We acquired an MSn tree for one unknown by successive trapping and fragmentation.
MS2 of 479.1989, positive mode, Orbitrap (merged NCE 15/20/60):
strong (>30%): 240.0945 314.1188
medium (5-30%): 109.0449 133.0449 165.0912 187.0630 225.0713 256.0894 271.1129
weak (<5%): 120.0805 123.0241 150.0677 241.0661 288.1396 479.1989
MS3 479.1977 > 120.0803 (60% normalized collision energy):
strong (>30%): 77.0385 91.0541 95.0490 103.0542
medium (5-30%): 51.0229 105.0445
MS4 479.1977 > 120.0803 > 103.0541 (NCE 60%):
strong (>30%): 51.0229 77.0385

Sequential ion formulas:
C27H28FN2O5+ -(C19H18FNO5)-> C8H10N+ -(H3N)-> C8H7+
Determine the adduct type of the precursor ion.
[M+H]+
What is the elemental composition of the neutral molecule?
C27H27FN2O5
Propose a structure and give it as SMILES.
COc1cc2c(cc1OC)C(c1ccc(F)cc1)N(C(=O)NC(Cc1ccccc1)C(=O)O)CC2
